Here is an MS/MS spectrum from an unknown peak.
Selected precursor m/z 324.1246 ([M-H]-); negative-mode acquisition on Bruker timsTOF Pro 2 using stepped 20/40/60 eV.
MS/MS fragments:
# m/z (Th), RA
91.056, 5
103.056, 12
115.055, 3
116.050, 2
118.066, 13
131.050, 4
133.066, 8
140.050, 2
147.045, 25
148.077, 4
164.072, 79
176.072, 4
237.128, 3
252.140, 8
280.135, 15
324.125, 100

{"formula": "C19H19NO4", "smiles": "O=C(CC1OCc2ccccc21)NC(Cc1ccccc1)C(=O)O", "name": "(2R)-2-[2-(1,3-dihydro-2-benzofuran-1-yl)acetamido]-3-phenylpropanoic acid"}
